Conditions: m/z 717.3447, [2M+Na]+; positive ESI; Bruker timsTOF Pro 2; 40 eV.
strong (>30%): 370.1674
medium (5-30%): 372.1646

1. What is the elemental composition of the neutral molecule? C17H25N5OS
2. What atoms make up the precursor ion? C34H50N10NaO2S2+
3. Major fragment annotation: 370.1674 C17H25N5NaOS+
